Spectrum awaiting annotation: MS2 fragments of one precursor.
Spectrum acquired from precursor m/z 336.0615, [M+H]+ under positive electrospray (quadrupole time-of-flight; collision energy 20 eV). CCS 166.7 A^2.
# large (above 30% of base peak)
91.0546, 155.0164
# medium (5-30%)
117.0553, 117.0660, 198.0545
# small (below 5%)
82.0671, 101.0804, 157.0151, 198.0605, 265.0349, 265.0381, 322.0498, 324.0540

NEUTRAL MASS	335.0551
PRECURSOR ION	C12H13F3N3O3S+
FRAGMENTS	322.0498 C11H11F3N3O3S+; 155.0164 C7H7O2S+; 91.0546 C7H7+
FORMULA	C12H12F3N3O3S
RDBE	7
GROUPS	sulfonamide; benzene ring; trifluoromethyl
SMILES	Cc1ccc(S(=O)(=O)NC(C)c2nc(C(F)(F)F)no2)cc1
NAME	4-methyl-N-{1-[3-(trifluoromethyl)-1,2,4-oxadiazol-5-yl]ethyl}benzene-1-sulfonamide
